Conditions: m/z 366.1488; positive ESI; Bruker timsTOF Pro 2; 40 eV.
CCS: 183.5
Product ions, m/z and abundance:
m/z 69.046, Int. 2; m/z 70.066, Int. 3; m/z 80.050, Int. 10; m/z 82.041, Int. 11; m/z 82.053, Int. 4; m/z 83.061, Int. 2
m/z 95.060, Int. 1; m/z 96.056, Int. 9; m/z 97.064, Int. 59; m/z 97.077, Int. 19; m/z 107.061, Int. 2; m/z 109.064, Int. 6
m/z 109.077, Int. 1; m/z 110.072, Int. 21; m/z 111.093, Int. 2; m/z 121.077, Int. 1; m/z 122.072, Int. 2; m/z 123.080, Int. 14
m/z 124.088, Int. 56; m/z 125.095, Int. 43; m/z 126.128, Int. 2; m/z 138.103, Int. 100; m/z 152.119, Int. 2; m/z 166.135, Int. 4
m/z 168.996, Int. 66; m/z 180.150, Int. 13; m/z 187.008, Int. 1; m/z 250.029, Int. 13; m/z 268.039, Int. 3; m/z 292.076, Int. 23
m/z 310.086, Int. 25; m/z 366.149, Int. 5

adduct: [M+H]+
formula: C17H23N3O4S
smiles: CC(C)Cn1ncc(NS(=O)(=O)c2cccc(C(=O)O)c2)c1C(C)C
name: 3-{[1-(2-methylpropyl)-5-(propan-2-yl)-1H-pyrazol-4-yl]sulfamoyl}benzoic acid
